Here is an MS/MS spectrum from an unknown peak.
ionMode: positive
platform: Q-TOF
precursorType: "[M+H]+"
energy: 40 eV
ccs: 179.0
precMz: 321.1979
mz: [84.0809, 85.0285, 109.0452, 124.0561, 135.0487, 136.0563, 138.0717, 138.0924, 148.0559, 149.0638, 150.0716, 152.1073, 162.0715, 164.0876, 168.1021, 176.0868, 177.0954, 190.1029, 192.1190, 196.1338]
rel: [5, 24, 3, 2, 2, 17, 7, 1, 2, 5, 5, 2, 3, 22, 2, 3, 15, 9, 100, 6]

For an [M+H]+ ion, the uncharged species has mass 321.1979 - 1.0073 = 320.1906 Da.
Taking C18H25FN2O2 from the 18 candidates at 10 ppm (+1.9 ppm error, RDBE 7).
Subformula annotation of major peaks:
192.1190 C12H15FN+, loss of C6H11NO2
177.0954 C11H12FN+, loss of C7H14NO2
164.0876 C10H11FN+, loss of C8H15NO2
136.0563 C8H7FN+, loss of C10H19NO2
85.0285 C4H5O2+, loss of C14H21FN2
The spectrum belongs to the C18H25FN2O2 compound CCOC1CC1C(=O)NC1CCCN(c2ccc(F)cc2C)C1.
